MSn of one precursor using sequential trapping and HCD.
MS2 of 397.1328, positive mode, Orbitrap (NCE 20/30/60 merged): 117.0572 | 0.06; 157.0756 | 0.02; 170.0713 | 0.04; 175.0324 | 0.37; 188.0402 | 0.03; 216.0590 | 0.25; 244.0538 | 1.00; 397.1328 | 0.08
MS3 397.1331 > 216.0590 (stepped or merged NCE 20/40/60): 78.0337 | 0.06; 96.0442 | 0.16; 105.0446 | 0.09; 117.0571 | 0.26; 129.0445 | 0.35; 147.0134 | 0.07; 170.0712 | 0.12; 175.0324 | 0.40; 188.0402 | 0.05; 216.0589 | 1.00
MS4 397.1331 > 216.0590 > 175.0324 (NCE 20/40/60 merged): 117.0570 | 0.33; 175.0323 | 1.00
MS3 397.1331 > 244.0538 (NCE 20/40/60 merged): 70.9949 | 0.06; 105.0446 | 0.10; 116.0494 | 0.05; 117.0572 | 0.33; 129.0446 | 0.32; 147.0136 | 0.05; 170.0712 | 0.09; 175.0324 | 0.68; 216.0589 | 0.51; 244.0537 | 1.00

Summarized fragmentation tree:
C20H21N4O3S+ -(C9H11NO3)-> C11H10N3S+ -(C2H3N)-> C9H7N2S+
C20H21N4O3S+ -(C8H11NO2)-> C12H10N3OS+
{"adduct": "[M+H]+", "formula": "C20H20N4O3S", "smiles": "COc1ccc(NC(=O)CSc2cc(-c3ccccn3)nc(C)n2)cc1OC"}
